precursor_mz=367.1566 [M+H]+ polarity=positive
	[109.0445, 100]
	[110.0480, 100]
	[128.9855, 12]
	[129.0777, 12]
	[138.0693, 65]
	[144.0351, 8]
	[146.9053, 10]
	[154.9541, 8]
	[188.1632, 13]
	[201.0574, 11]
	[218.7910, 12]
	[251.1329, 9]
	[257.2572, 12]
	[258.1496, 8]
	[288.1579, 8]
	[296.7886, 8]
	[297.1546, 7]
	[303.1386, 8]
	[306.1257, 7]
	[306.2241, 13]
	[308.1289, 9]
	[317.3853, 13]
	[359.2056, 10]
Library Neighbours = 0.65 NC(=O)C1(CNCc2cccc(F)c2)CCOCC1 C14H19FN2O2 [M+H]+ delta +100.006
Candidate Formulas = C20H19FN4O2 (+0.3 ppm), C23H18N4O (+3.4 ppm), C9H21F3N6O6 (+5.1 ppm), C15H26O10 (-8.9 ppm), C15H17F3N8 (-9.6 ppm); 84 CHNOPSFCl formulas within 10 ppm
Formula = C20H19FN4O2
Diagnostic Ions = 109.0445 = fluorobenzyl
Name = 1-{2-[(2-fluorophenyl)methyl]-1,2,3,4-tetrahydroisoquinolin-5-yl}-5-methyl-1H-1,2,3-triazole-4-carboxylic acid
Smiles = Cc1c(C(=O)O)nnn1-c1cccc2c1CCN(Cc1ccccc1F)C2
Instrument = Bruker timsTOF Pro 2
Collision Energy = 20/40/60 eV combined
Ccs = 205.8
